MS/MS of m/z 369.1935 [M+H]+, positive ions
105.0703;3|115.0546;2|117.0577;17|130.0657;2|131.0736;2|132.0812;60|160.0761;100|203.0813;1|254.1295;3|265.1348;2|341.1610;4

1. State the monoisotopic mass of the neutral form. 368.1848
2. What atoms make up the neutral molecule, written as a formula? C20H24N4O3
3. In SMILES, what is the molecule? COCc1nnc(C23CCC2CCN3C(=O)c2ccc(C3CC3)nc2C)o1
4. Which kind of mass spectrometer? Bruker timsTOF Pro 2
5. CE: 40 eV
6. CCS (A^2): 181.8
